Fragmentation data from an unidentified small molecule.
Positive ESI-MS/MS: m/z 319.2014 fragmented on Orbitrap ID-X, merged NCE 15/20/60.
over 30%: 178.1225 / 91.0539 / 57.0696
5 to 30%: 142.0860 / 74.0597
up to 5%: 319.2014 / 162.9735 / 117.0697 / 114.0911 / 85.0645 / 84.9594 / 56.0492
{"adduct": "[M+H]+", "formula": "C18H26N2O3", "smiles": "CC(C)(C)C(=O)NCC(=O)N1CCOC(Cc2ccccc2)C1"}
